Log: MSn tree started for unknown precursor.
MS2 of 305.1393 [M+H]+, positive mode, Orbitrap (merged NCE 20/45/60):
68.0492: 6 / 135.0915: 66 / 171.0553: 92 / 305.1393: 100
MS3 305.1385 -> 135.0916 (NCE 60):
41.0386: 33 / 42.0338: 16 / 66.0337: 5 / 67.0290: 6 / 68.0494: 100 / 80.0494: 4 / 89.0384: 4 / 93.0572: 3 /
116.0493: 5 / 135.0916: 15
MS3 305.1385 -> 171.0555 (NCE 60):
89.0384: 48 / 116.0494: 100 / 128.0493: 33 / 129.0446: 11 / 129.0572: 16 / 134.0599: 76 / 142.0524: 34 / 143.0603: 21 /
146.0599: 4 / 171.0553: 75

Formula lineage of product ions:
C18H17N4O+ -(C10H6N2O)-> C8H11N2+
C18H17N4O+ -(C8H10N2)-> C10H7N2O+
{"formula": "C18H16N4O", "smiles": "Cc1cc(C(=O)Nc2cccc3ncccc23)nc(C2CC2)n1"}
